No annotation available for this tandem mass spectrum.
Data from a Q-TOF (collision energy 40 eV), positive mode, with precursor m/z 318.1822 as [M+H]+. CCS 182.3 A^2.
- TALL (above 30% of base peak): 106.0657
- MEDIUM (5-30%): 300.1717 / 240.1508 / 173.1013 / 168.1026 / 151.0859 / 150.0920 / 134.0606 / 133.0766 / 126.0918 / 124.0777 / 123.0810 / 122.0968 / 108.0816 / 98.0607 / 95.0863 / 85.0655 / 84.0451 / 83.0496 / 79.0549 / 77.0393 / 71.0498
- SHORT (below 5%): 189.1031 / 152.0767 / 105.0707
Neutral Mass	317.1739
Precursor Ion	C17H24N3O3+
Fragments	134.0606 C8H8NO+, 123.0810 C8H11O+, 106.0657 C7H8N+, 84.0451 C4H6NO+, 79.0549 C6H7+
Formula	C17H23N3O3
Rdbe	8
Groups	amide; lactam; pyridine
Smiles	CCc1cccc(C(=O)NC2CCC(=O)NC2C2CCCO2)n1
